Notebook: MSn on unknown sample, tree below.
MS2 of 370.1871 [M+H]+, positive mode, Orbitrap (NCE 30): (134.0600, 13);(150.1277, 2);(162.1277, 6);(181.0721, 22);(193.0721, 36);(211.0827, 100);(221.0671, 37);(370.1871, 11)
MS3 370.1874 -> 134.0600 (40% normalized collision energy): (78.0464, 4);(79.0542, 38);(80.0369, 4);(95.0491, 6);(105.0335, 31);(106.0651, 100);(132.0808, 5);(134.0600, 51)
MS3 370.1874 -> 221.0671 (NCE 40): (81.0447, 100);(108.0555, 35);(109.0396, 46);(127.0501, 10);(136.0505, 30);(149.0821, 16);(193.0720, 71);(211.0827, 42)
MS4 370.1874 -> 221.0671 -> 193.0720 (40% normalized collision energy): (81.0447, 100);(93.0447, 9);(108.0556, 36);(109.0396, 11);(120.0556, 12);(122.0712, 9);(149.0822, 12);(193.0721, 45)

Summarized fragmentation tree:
C19H24N5O3+ -(C11H16N4O2)-> C8H8NO+
C19H24N5O3+ -(C10H15N)-> C9H9N4O3+ -(CO)-> C8H9N4O2+
FORMULA	C19H23N5O3
SMILES	CCC(C)c1ccc(NC(=O)Cn2cnc3c2c(=O)n(C)c(=O)n3C)cc1
